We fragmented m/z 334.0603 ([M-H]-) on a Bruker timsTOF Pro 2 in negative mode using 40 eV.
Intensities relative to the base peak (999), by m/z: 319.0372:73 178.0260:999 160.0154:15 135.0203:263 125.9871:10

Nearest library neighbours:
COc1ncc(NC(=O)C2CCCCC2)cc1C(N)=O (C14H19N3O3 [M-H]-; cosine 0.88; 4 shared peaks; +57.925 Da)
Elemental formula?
C15H14ClN3O4
Assign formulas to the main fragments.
319.0372 C14H10ClN3O4-; 178.0260 C7H4N3O3-; 135.0203 C6H3N2O2-
Contained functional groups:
amide; methoxy; benzene ring; pyridine; aryl chloride
Elucidated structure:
COc1cc(Cl)cc(C(=O)Nc2cnc(OC)c(C(N)=O)c2)c1
Compound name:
5-(3-chloro-5-methoxybenzamido)-2-methoxypyridine-3-carboxamide
